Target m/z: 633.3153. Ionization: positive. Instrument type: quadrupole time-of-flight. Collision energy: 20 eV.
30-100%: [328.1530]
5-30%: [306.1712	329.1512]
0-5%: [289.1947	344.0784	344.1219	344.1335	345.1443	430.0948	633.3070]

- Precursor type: [2M+Na]+
- Suggest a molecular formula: C17H23NO4
